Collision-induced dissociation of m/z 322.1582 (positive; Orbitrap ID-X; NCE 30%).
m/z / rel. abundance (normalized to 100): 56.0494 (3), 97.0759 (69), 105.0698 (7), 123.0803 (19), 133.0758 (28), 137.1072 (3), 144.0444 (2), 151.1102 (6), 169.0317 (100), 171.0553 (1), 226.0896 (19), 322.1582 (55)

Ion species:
[M+H]+
Determine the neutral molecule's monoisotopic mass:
321.1511
Give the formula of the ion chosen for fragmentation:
C16H24N3O2S+
Which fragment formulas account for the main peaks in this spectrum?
226.0896 C11H16NO2S+; 169.0317 C8H9O2S+; 151.1102 C8H13N3+; 133.0758 C8H9N2+; 105.0698 C8H9+; 97.0759 C5H9N2+; 56.0494 C3H6N+
Label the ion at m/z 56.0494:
C3H6N+
Loss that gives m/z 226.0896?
C5H8N2
What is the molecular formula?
C16H23N3O2S
rdbe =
7
Anyone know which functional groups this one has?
sulfonamide; benzene ring; pyrazole
Assigned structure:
Cc1cc(C)n(C(C)CNS(=O)(=O)c2ccc(C)c(C)c2)n1
Identify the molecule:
N-[2-(3,5-Dimethyl-pyrazol-1-yl)-propyl]-3,4-dimethyl-benzenesulfonamide
